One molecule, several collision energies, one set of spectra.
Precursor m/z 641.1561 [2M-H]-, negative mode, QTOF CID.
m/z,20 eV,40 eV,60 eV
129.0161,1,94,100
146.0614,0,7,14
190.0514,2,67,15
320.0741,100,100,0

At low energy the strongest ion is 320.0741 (C16H12F2NO4-), but at high energy 129.0161 (C6H3F2O-) outgrows it.
Q: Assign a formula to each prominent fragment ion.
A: 320.0741 C16H12F2NO4-; 190.0514 C10H8NO3-; 146.0614 C9H8NO-; 129.0161 C6H3F2O-
Q: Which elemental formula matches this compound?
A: C16H13F2NO4
Q: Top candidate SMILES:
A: O=C(O)c1cccc(C(=O)NCCOc2ccc(F)cc2F)c1
